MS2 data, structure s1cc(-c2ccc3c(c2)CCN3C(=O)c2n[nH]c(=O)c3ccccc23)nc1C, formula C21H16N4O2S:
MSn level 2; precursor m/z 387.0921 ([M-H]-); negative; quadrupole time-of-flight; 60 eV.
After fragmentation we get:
88.032 7
116.026 4
145.041 7
172.022 40
173.031 33
174.039 100
213.048 12
215.065 6
